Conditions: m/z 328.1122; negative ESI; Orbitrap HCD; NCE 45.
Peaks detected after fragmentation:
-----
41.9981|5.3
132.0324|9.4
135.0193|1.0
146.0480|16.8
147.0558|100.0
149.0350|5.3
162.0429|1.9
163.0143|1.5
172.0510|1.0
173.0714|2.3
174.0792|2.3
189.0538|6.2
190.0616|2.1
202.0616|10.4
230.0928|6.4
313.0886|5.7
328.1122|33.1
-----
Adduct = [M-H]-
Formula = C17H19N3O2S
Smiles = CC(CNC(=O)c1ccc2[nH]c(=O)n(C)c2c1)Cc1cccs1
